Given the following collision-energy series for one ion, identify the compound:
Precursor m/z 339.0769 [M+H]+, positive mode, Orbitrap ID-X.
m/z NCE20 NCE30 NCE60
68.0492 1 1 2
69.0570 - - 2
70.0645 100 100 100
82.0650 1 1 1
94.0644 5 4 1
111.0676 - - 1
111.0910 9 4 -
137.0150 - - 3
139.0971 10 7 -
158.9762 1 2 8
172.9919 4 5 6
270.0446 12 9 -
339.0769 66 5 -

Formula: C15H16Cl2N4O
Smiles: O=C(CCc1ccc(Cl)c(Cl)c1)N1CCC(n2ccnn2)C1
